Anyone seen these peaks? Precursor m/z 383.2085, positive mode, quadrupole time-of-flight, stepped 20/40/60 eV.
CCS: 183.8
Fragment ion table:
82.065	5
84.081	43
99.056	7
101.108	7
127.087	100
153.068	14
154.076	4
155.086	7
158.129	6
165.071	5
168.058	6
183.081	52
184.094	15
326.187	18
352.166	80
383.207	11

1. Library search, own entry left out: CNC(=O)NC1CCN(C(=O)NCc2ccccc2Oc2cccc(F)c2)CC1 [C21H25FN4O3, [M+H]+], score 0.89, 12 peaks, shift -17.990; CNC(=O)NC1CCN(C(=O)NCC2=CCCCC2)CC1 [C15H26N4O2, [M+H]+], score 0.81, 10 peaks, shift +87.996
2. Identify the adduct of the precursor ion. [M+H]+
3. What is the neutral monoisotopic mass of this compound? 382.2005
4. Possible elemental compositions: C15H32Cl2N6O (-0.6 ppm), C21H26N4O3 (+1.9 ppm), C17H30F3N2O2P (+4.0 ppm), C18H30N4O3S (-6.9 ppm), C18H36ClO4P (-7.2 ppm); 62 CHNOPSFCl formulas within 10 ppm
5. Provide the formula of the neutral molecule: C21H26N4O3
6. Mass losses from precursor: CH5N (methylamine) to 352.166
7. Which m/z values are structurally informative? 84.081 = tetrahydropyridinium (piperidine type)
8. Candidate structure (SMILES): CNC(=O)NC1CCN(C(=O)NCc2cccc(Oc3ccccc3)c2)CC1
